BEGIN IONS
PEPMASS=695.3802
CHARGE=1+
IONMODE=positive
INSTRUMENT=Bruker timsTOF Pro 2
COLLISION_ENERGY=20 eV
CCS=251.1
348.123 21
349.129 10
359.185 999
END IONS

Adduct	[2M+Na]+
Neutral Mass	336.1950
Formula	C20H24N4O
